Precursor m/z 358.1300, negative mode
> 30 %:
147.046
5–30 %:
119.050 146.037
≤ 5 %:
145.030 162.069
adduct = [M-H]-
formula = C19H21NO6
smiles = COc1cc2c(cc1OC)C(CC(=O)O)N(C(=O)c1ccoc1C)CC2
name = 2-[6,7-dimethoxy-2-(2-methylfuran-3-carbonyl)-1,2,3,4-tetrahydroisoquinolin-1-yl]acetic acid
instrument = Bruker timsTOF Pro 2
collision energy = 60 eV
ccs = 188.9
